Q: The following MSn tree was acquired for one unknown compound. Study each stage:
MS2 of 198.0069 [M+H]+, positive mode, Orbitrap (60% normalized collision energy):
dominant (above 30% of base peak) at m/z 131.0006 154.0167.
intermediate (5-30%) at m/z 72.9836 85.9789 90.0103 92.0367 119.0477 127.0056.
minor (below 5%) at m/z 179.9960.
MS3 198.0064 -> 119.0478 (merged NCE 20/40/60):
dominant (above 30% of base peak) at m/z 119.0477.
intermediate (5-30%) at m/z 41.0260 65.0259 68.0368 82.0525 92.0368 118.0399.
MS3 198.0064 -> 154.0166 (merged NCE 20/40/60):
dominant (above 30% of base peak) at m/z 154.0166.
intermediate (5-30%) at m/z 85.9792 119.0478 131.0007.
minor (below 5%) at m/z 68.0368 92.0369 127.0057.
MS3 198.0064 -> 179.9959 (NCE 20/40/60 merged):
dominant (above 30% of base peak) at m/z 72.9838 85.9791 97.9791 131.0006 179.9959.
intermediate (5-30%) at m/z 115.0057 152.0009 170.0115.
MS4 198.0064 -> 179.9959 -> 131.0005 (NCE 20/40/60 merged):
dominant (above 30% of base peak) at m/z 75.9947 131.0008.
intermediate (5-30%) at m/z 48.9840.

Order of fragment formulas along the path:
C7H5ClN3O2+ -(CClO2)-> C6H5N3+
C7H5ClN3O2+ -(CO2)-> C6H5ClN3+
C7H5ClN3O2+ -(H2O)-> C7H3ClN3O+
formula: C7H4ClN3O2
smiles: O=C(O)c1cnc2ncc(Cl)cn12
name: 6-chloroimidazo[1,2-a]pyrimidine-3-carboxylic acid
